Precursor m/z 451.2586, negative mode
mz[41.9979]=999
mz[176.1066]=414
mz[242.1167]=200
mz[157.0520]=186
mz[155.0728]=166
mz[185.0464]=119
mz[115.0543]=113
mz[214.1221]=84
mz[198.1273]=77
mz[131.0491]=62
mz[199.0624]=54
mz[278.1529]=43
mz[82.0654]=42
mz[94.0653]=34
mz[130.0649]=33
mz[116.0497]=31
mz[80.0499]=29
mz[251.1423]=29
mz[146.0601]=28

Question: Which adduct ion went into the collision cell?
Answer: [M-H]-
Question: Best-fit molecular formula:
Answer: C27H36N2O4
Question: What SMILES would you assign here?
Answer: COC(=O)C(CC(C)C)NC(=O)C(Cc1ccccc1)NC(=O)c1ccc(C(C)(C)C)cc1
Question: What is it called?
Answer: methyl N-((4-tert-butylphenyl)carbonyl)phenylalanylleucinate
Question: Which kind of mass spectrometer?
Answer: Orbitrap ID-X
Question: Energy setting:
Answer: 60% (normalized)
